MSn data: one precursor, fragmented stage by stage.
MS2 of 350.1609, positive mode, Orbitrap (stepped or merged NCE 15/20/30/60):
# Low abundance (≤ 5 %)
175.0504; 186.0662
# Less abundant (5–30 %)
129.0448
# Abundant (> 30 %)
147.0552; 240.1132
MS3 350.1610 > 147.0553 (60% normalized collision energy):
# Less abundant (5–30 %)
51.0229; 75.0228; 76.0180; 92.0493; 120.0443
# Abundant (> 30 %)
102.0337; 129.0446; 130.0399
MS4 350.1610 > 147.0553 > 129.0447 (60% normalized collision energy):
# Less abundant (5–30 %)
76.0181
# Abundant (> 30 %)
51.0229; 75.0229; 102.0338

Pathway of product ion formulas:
C19H20N5O2+ -(C11H13N3O)-> C8H7N2O+ -(H2O)-> C8H5N2+
Adduct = [M+H]+
Formula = C19H19N5O2
Smiles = Cc1ccc(OC2CCCN(C(=O)c3cnc4ccccc4n3)C2)nn1
